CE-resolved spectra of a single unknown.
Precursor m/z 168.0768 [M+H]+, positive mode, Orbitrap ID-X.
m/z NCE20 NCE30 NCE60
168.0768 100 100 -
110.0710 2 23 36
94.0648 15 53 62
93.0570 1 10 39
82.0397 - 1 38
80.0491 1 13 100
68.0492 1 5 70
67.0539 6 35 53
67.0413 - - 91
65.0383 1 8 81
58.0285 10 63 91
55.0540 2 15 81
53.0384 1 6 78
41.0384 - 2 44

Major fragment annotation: 110.0710 C5H8N3+; 82.0397 C3H4N3+; 41.0384 C3H5+. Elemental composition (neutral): C7H9N3O2. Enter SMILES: O=C(O)Cn1cc(C2CC2)nn1. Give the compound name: 2-(4-cyclopropyl-1H-1,2,3-triazol-1-yl)acetic acid.
